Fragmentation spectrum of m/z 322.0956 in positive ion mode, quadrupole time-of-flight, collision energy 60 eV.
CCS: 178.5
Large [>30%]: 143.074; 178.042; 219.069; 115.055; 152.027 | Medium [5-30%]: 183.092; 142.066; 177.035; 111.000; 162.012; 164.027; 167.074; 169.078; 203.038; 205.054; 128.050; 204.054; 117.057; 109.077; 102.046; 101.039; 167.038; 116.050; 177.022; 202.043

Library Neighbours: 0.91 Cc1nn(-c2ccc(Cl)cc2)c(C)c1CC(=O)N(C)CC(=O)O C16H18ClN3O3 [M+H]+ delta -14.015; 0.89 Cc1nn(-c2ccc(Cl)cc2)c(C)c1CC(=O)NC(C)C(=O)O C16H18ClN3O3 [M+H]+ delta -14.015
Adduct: [M+H]+
Formula: C15H16ClN3O3
Precursor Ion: C15H17ClN3O3+
Smiles: Cc1nn(-c2ccc(Cl)cc2)c(C)c1CC(=O)NCC(=O)O
Name: 2-{2-[1-(4-chlorophenyl)-3,5-dimethyl-1H-pyrazol-4-yl]acetamido}acetic acid
